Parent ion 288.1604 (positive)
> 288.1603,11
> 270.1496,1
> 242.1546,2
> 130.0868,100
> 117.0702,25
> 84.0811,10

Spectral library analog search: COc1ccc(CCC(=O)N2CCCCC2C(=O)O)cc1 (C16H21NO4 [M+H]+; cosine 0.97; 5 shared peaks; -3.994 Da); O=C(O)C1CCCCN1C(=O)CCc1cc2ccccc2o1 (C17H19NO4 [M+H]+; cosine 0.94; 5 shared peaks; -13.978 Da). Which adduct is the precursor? [M+H]+. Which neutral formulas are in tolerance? C12H24F3NOS (+0.2 ppm), C8H23FN5O3P (+3.0 ppm), C17H21NO3 (+3.4 ppm), C11H23F2NO5 (-4.5 ppm), C14H25NO3S (-8.3 ppm); 17 CHNOPSFCl formulas within 10 ppm. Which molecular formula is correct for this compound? C17H21NO3. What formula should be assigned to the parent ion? C17H22NO3+. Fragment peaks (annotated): 130.0868 C6H12NO2+, 117.0702 C9H9+, 84.0811 C5H10N+. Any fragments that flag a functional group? 84.0811 = tetrahydropyridinium (piperidine type). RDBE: 8. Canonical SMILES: O=C(O)C1CCCCN1C(=O)CC1CCc2ccccc21. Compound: (2R)-1-[2-(2,3-dihydro-1H-inden-1-yl)acetyl]piperidine-2-carboxylic acid. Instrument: Bruker timsTOF Pro 2. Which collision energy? 20 eV. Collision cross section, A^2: 165.7.
